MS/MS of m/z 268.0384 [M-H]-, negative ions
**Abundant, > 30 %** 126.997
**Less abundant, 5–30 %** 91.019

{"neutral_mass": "269.0455", "candidate_formulas": "C12H12ClNO4 (+0.7 ppm), C11H12NO5P (+1.4 ppm), C10H8FN3O5 (+3.3 ppm), C13H13ClFNS (+5.8 ppm); 33 CHNOPSFCl formulas within 10 ppm", "formula": "C12H12ClNO4", "precursor_ion": "C12H11ClNO4-", "fragments": "126.997 C6H4ClO-, 91.019 C6H3O-", "smiles": "O=C(COc1ccccc1Cl)NC1(C(=O)O)CC1", "instrument": "Bruker timsTOF Pro 2", "collision_energy": "60 eV", "ccs": "161.7"}
